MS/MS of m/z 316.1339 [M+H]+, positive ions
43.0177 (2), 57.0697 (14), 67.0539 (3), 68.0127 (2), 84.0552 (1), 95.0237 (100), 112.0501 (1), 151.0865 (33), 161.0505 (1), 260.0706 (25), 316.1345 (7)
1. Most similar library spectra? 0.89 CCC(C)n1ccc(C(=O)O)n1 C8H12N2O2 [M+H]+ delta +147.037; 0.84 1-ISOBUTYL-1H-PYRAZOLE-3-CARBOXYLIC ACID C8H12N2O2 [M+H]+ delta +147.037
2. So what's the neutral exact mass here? 315.1253
3. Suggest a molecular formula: C13H21N3O4S
4. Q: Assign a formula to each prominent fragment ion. 260.0706 C9H14N3O4S+, 151.0865 C8H11N2O+, 95.0237 C4H3N2O+, 67.0539 C5H7+, 57.0697 C4H9+
5. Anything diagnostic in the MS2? 57.0697 = butyl cation
6. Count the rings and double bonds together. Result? 5
7. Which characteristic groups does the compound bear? amide, sulfonamide, pyrazole
8. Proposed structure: CC(C)(C)n1cc(C(=O)NS(=O)(=O)C2CCCOC2)cn1
9. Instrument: Orbitrap ID-X
10. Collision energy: stepped or merged NCE 15/20/60
